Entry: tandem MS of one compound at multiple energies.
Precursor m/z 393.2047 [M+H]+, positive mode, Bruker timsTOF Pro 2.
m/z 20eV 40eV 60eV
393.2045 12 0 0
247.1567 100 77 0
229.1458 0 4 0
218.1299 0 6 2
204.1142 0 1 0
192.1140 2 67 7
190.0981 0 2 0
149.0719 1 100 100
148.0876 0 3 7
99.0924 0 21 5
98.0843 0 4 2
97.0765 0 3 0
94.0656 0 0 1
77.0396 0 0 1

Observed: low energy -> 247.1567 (C13H19N4O+) base peak; high energy -> 149.0719 (C8H9N2O+) base peak.
What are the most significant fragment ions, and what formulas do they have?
247.1567 C13H19N4O+; 192.1140 C10H14N3O+; 149.0719 C8H9N2O+; 99.0924 C5H11N2+
Q: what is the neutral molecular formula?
C21H24N6O2
Any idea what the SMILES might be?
O=C(c1[nH]nc2c1CCCC2)N1CCN(Cc2nc(-c3ccccc3)no2)CC1
Library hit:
3-{4-[(3-phenyl-1,2,4-oxadiazol-5-yl)methyl]piperazine-1-carbonyl}-4,5,6,7-tetrahydro-2H-indazole
